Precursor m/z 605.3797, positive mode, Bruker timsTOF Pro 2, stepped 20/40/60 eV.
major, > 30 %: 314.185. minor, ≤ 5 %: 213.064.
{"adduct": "[2M+Na]+", "neutral_mass": "291.1947", "formula": "C16H25N3O2", "smiles": "CCC(CC)CNC(=O)NCCc1cccc(C(N)=O)c1"}
